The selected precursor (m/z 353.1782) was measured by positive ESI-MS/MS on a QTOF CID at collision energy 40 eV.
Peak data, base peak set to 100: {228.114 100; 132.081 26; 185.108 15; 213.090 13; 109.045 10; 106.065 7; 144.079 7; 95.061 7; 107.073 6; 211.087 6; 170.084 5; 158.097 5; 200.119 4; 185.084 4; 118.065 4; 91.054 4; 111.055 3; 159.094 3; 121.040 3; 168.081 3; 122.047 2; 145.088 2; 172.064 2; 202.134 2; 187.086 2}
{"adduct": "[M+H]+", "precursor_ion": "C20H22FN4O+", "fragments": "228.114 C13H14N3O+, 213.090 C12H11N3O+, 185.108 C12H13N2+", "formula": "C20H21FN4O", "smiles": "Cc1ccc(-n2nc(C)c(NC(=O)NCc3ccc(F)cc3)c2C)cc1"}
